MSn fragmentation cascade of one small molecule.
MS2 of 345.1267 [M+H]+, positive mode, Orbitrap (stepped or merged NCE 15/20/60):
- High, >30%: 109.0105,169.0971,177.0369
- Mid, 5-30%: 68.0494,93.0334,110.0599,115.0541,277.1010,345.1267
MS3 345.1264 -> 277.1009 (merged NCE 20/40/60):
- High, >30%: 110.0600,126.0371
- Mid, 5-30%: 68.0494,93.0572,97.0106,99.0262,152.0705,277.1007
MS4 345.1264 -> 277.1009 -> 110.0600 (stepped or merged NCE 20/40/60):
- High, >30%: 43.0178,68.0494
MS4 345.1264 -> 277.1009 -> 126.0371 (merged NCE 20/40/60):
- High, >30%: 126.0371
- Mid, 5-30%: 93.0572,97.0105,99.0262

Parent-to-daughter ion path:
C18H21N2O3S+ -(C4H4O)-> C14H17N2O2S+ -(C8H9NOS)-> C6H8NO+
C18H21N2O3S+ -(C4H4O)-> C14H17N2O2S+ -(C8H9NO2)-> C6H8NS+
{"formula": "C18H20N2O3S", "smiles": "Cc1noc(C)c1CCC(=O)NCC(c1ccsc1)c1ccco1"}
